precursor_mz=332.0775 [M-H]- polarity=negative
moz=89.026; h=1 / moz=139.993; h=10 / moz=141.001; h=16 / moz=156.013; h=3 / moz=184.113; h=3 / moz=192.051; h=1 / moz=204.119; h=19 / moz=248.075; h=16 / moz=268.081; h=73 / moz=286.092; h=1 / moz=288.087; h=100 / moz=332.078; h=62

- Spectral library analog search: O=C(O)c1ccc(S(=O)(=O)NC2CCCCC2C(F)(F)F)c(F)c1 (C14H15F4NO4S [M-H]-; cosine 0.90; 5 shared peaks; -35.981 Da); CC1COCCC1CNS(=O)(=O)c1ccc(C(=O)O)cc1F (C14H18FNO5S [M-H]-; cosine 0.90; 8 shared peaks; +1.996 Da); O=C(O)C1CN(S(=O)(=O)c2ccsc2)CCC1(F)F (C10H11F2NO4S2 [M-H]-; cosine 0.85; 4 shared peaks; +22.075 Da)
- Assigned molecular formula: C14H17F2NO4S
- Exercise: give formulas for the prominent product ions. 288.087 C13H16F2NO2S-, 268.081 C13H15FNO2S-, 248.075 C13H14NO2S-, 141.001 C6H5O2S-, 139.993 C6H4O2S-
- In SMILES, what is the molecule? O=C(O)c1ccc(S(=O)(=O)NCC2CCCC(F)C2)c(F)c1
- MS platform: Bruker timsTOF Pro 2
- Collision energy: 20 eV
- Collision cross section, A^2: 179.4
